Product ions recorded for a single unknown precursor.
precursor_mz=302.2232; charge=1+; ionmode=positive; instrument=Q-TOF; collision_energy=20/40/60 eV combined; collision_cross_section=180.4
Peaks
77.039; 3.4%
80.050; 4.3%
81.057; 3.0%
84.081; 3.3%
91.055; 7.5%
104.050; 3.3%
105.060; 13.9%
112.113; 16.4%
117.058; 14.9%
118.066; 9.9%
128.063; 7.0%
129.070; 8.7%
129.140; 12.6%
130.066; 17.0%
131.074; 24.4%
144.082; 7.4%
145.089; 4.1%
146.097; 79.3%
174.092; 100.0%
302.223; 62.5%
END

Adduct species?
[M+H]+
Neutral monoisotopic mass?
301.2154
Can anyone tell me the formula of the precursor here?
C18H28N3O+
Fragment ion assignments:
174.092 C11H12NO+; 146.097 C10H12N+; 131.074 C9H9N+
Formula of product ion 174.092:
C11H12NO+
Proposed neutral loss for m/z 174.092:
C7H16N2
Top-ranked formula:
C18H27N3O
RDBE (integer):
7
Functional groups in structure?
amide, tertiary amine, piperidine
What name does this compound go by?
2,5-dicyclopropyl-N-(1-ethylpiperidin-3-yl)-1H-pyrrole-3-carboxamide
Enter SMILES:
CCN1CCCC(NC(=O)c2cc(C3CC3)[nH]c2C2CC2)C1
